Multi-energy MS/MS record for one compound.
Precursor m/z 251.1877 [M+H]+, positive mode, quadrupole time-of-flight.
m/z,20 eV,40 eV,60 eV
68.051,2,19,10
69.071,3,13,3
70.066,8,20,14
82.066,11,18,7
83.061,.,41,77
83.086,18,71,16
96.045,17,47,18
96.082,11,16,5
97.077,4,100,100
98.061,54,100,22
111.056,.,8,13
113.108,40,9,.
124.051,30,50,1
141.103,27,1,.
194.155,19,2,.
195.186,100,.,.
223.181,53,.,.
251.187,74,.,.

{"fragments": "124.051 C5H6N3O+; 98.061 C5H8NO+; 96.082 C6H10N+; 96.045 C5H6NO+; 83.086 C6H11+; 82.066 C5H8N+; 70.066 C4H8N+; 69.071 C5H9+", "formula": "C13H22N4O", "smiles": "Cc1c(C(=O)NCCC2(C)CCCC2)nnn1C"}
